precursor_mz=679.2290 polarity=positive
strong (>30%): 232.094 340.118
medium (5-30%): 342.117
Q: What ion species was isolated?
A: [2M+H]+
Q: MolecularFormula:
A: C17H19F2NO2S
Q: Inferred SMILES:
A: CC(C)S(=O)(=O)Cc1cccc(NCc2ccc(F)c(F)c2)c1
Q: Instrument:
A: Bruker timsTOF Pro 2
Q: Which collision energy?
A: 20 eV
Q: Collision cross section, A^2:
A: 242.1
